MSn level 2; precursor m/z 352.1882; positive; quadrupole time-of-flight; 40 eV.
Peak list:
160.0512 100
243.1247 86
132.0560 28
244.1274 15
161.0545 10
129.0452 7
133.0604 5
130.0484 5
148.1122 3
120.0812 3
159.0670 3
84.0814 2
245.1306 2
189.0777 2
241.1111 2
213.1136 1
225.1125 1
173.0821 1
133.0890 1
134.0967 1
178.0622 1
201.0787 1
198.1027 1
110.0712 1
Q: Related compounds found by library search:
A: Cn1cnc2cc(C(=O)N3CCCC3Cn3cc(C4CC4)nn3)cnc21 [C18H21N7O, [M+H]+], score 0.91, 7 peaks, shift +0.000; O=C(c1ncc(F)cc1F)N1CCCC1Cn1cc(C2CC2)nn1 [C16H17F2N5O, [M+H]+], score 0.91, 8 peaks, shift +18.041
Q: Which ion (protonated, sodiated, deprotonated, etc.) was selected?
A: [M+H]+
Q: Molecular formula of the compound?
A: C18H21N7O
Q: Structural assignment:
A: C(=O)(c1ccnc2[nH]c(C)nc12)N1CCCC1Cn1cc(C2CC2)nn1
